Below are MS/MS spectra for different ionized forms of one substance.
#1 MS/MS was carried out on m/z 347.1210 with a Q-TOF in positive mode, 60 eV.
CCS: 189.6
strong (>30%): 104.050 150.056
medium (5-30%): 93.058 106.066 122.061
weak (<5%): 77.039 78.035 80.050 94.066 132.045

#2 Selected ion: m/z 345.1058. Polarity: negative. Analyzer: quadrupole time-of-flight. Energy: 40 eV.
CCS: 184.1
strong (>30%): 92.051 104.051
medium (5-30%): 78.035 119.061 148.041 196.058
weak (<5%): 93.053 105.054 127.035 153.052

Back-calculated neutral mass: 346.1137 from 347.1210 as [M+H]+, 346.1131 from 345.1058 as [M-H]-.
Q: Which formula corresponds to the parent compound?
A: C18H16F2N2O3
Q: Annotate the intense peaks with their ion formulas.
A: from the [M+H]+ precursor, 150.056 C8H8NO2+; 94.066 C6H8N+
Q: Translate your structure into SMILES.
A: O=C(O)C(Cc1ccncc1)NC(=O)C1CC1c1ccc(F)c(F)c1
